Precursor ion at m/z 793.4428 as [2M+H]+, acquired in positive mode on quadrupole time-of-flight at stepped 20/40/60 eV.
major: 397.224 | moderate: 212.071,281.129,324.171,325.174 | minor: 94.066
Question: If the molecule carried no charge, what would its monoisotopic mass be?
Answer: 396.2161
Question: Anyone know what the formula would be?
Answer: C22H28N4O3
Question: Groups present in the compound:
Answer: amide; methoxy; tertiary amine; benzene ring; pyridine; piperidine
Question: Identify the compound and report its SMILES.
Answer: COc1ccc(C(=O)NC2CCN(CC(=O)N(C)C)CC2)cc1-c1ccccn1
